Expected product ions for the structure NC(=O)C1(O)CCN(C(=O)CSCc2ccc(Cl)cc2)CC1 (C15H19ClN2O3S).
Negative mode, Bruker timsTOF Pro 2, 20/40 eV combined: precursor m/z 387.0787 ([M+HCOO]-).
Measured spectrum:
Large (> 30 %):
185.092 [C8H13N2O3-],307.087
Medium (5–30 %):
143.083 [C6H11N2O2-],143.087,180.022,216.053,341.066,341.073 [C15H18ClN2O3S-]
Small (≤ 5 %):
98.060 [C5H8NO-],124.077 [C7H10NO-],216.062 [C10H15ClNS-],308.084
